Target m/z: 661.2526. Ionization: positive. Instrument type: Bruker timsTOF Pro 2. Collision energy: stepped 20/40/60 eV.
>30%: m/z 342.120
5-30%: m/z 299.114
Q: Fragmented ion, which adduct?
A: [2M+Na]+
Q: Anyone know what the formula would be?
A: C14H17F4N3O
Q: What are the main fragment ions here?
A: 342.120 C14H17F4N3NaO+, 299.114 C13H16F4N2Na+
Q: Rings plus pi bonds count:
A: 6
Q: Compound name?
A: 4-{[4-fluoro-2-(trifluoromethyl)phenyl]methyl}-1,4-diazepane-1-carboxamide
Q: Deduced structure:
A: NC(=O)N1CCCN(Cc2ccc(F)cc2C(F)(F)F)CC1
